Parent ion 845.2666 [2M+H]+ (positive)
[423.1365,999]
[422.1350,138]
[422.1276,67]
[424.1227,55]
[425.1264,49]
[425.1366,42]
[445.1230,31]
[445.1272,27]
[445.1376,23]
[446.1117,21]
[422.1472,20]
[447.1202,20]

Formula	C23H22N2O4S
Instrument	Bruker timsTOF Pro 2
Collision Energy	20 eV
Ccs	286.6
